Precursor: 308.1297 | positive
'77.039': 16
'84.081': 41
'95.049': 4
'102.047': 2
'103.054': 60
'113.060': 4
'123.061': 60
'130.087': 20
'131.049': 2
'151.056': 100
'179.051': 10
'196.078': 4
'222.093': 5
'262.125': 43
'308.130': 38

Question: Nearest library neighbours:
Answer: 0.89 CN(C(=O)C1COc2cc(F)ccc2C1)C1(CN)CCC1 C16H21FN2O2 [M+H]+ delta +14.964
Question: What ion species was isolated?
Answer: [M+H]+
Question: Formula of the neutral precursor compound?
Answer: C16H18FNO4
Question: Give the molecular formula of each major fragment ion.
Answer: 262.125 C15H17FNO2+, 151.056 C9H8FO+, 123.061 C8H8F+, 103.054 C8H7+, 84.081 C5H10N+
Question: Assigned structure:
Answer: O=C(NC(CC1CC1)C(=O)O)C1COc2cc(F)ccc2C1
Question: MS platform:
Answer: Bruker timsTOF Pro 2
Question: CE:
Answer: 20/40/60 eV combined
Question: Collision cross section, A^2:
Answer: 167.8
